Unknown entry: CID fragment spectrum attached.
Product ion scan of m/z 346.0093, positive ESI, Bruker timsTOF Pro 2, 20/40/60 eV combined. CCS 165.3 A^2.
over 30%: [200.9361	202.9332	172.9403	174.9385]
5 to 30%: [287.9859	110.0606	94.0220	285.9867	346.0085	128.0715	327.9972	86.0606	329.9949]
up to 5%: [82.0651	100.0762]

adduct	[M+H]+
formula	C13H13BrFNO4
groups	carboxylic acid; amide; benzene ring; morpholine; aryl fluoride; aryl bromide
smiles	O=C(O)CC1CN(C(=O)c2ccc(Br)c(F)c2)CCO1
